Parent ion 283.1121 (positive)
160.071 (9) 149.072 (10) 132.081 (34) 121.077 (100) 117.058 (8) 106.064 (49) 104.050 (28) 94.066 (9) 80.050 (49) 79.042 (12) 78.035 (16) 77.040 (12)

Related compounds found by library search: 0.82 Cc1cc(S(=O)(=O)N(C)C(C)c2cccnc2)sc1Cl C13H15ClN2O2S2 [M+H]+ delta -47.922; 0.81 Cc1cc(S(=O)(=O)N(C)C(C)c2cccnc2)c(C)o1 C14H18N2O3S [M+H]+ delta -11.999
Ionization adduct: [M+H]+
Write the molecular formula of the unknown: C13H18N2O3S
Which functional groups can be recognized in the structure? amide, sulfone, pyridine
Propose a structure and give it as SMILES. CC(NC(=O)C1(S(C)(=O)=O)CCC1)c1cccnc1
Which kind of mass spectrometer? Bruker timsTOF Pro 2
CE: 60 eV
CCS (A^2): 163.0
